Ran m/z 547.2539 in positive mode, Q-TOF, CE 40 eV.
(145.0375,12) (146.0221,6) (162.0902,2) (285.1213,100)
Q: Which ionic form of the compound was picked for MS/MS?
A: [2M+Na]+
Q: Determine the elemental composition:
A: C14H18N2O3
Q: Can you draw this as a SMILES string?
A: O=C(O)CC1(NC(=O)c2ccccn2)CCCCC1
